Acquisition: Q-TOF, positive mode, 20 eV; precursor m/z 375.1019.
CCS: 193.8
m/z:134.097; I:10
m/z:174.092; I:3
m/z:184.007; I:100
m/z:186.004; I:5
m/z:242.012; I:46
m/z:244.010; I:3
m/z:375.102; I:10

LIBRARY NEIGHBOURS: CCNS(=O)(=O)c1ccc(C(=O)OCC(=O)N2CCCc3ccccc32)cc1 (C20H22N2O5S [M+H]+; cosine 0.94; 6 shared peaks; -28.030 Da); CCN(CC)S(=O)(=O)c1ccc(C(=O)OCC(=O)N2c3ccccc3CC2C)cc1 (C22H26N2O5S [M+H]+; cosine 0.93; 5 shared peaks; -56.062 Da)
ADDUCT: [M+H]+
FORMULA: C18H18N2O5S
PRECURSOR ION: C18H19N2O5S+
SMILES: NS(=O)(=O)c1ccc(C(=O)OCC(=O)N2CCCc3ccccc32)cc1
